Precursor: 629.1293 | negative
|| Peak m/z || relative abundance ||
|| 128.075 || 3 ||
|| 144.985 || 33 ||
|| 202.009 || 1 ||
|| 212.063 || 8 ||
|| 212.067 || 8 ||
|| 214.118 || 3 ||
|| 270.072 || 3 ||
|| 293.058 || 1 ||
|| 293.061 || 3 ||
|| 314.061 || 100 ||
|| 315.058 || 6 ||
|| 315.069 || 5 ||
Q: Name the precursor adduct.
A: [2M-H]-
Q: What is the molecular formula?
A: C14H15ClFNO4
Q: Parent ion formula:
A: C28H29Cl2F2N2O8-
Q: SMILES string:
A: O=C(O)C1CCCN(C(=O)COc2ccc(F)c(Cl)c2)C1
Q: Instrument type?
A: Bruker timsTOF Pro 2
Q: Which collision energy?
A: 20/40/60 eV combined
Q: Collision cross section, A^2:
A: 234.9
